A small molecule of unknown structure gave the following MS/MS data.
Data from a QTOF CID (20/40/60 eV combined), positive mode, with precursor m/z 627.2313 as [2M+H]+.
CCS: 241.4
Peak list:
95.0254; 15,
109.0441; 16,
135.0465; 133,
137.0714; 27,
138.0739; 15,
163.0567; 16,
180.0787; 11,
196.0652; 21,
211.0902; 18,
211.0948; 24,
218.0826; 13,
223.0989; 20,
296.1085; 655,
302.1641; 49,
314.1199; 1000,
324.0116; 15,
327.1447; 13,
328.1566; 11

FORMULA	C18H16FNO3
GROUPS	carboxylic acid, amide, benzene ring, aryl fluoride
SMILES	O=C(O)c1cccc(CNC(=O)C2CC2c2ccc(F)cc2)c1
